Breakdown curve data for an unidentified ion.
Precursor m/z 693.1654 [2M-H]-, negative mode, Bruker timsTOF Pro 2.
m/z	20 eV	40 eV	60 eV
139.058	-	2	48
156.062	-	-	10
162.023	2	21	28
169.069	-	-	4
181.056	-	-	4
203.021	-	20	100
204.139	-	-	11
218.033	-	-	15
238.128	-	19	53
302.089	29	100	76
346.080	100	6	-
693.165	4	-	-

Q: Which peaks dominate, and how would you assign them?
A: 302.089 C13H20NO3S2-; 218.033 C8H12NO2S2-; 203.021 C8H11O2S2-; 162.023 C5H8NO3S-; 156.062 C8H12OS-; 139.058 C8H11S-
Q: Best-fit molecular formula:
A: C14H21NO5S2
Q: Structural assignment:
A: CC(C)(C)c1sc(C(=O)O)cc1S(=O)(=O)N1CCCC1CO
